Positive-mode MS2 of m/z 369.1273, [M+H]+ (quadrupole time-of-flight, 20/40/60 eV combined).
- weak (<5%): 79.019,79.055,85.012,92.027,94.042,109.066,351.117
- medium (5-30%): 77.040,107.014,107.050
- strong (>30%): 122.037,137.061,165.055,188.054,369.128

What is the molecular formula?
C20H20N2O3S
Connectivity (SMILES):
COc1cc(OC)cc(C(=O)NCCc2csc(-c3ccccc3)n2)c1
